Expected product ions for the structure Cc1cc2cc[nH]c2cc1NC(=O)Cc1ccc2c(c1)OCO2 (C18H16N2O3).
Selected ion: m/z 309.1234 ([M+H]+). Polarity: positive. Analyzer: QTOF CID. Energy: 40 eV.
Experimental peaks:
>30%: 130.0652, 132.0691, 135.0452, 147.0929
5-30%: 79.0560, 92.0512, 107.0518, 133.0843, 148.0765, 159.0926
<5%: 220.0748
CCS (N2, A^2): 173.8
